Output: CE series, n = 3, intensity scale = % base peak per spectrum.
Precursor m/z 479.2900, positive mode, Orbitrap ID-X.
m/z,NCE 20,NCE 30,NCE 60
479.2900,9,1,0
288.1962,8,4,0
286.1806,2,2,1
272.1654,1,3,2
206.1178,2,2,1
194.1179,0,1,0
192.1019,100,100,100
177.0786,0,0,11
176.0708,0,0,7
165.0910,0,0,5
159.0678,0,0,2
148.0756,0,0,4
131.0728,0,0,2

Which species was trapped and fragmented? [M+H]+. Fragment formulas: 192.1019 C11H14NO2+, 177.0786 C10H11NO2+. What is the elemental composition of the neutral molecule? C29H38N2O4. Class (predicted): Organoheterocyclic compounds > Tetrahydroisoquinolines. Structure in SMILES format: CCC1=C(CC2NCCc3cc(OC)c(OC)cc32)CC2c3cc(OC)c(OC)cc3CCN2C1. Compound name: Dehydroemetine.
